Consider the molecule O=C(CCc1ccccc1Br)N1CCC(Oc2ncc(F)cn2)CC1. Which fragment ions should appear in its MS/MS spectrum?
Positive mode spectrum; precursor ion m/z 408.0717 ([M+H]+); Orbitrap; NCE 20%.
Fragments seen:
84.080		77 = C5H10N+
115.030		6 = C4H4FN2O+
294.049		100 = C14H17BrNO+
408.072		3 = C18H20BrFN3O2+
